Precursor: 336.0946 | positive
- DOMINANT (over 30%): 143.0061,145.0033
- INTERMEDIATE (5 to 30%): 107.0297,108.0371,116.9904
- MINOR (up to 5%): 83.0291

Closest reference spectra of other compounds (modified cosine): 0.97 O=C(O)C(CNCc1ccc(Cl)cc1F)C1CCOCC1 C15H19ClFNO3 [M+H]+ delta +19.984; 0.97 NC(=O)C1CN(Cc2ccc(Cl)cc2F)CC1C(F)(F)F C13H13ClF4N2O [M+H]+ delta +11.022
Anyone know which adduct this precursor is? [M+H]+
Exact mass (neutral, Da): 335.0871
Candidate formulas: C13H16ClF6N (-0.7 ppm), C13H19ClFN3O2S (+0.8 ppm), C11H18N3O7P (-2.7 ppm), C9H17F4N5S2 (+3.5 ppm), C12H24Cl2FNO2S (-4.7 ppm); 79 CHNOPSFCl formulas within 10 ppm
Write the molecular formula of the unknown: C13H19ClFN3O2S
Formula, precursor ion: C13H20ClFN3O2S+
Annotate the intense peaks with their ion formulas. 143.0061 C7H5ClF+, 108.0371 C7H5F+, 107.0297 C7H4F+
Which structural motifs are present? tertiary amine, sulfonamide, benzene ring, piperidine, aryl fluoride, aryl chloride
Assigned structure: NS(=O)(=O)NCC1CCCN(Cc2ccc(F)cc2Cl)C1
Which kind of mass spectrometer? Bruker timsTOF Pro 2
Energy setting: 60 eV
CCS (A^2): 169.9
